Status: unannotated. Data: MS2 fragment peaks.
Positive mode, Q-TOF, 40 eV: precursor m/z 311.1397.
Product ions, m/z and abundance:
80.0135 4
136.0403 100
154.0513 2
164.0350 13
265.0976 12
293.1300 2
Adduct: [M+H]+
Fragments: 265.0976 C16H13N2O2+; 164.0350 C8H6NO3+; 136.0403 C7H6NO2+; 80.0135 C4H2NO+
Formula: C18H18N2O3
Rdbe: 11
Groups: amide, benzene ring, pyridine
Smiles: O=C(Nc1ccc(C2CCC2)cc1)c1ccc2c(n1)OCCO2
